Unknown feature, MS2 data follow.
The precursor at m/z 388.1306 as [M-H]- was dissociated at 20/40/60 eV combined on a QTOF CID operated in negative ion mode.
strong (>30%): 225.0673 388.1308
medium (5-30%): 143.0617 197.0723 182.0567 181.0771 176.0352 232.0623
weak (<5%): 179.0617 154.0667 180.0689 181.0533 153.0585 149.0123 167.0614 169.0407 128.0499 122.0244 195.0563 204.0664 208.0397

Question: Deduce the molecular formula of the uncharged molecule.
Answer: C22H19N3O4
Question: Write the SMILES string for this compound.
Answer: O=C(Nc1cccc2ncccc12)C1CC(=O)N(c2ccc3c(c2)OCCO3)C1
Question: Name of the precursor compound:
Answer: 1-(2,3-dihydro-1,4-benzodioxin-6-yl)-5-oxo-N-(quinolin-5-yl)pyrrolidine-3-carboxamide
